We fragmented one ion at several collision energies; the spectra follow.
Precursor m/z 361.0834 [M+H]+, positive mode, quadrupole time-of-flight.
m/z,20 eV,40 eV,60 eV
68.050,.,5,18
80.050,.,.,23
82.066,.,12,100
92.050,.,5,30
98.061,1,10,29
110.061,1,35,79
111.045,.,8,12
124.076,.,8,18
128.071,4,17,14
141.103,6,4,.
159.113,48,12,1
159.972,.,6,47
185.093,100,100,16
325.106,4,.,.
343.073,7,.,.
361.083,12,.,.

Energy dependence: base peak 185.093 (C8H13N2O3+) at low CE -> 82.066 (C5H8N+) at high CE.
{"fragments": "185.093 C8H13N2O3+; 159.972 C6H4Cl2N+; 159.113 C7H15N2O2+; 128.071 C6H10NO2+; 124.076 C7H10NO+; 111.045 C6H7O2+; 110.061 C6H8NO+; 98.061 C5H8NO+", "formula": "C14H18Cl2N4O3", "smiles": "CNC(=O)CC1CN(C(=O)NCc2c(Cl)cncc2Cl)CC1O"}
